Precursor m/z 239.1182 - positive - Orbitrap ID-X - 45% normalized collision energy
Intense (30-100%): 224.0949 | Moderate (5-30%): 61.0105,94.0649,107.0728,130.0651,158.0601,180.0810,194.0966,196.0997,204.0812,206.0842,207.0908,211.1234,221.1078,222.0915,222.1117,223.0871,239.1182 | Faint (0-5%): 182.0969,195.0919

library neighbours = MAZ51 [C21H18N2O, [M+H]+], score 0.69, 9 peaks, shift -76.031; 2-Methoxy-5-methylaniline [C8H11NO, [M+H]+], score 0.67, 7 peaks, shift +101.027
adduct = [M+H]+
formula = C15H14N2O
fragments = 224.0949 C14H12N2O+, 223.0871 C14H11N2O+, 204.0812 C15H10N+, 196.0997 C13H12N2+, 107.0728 C7H9N+
rdbe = 10
class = Organoheterocyclic compounds > Indoles and derivatives > Indolines
name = Semaxanib
smiles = N1C(=O)C(=Cc2[nH]c(C)cc2C)c2ccccc21
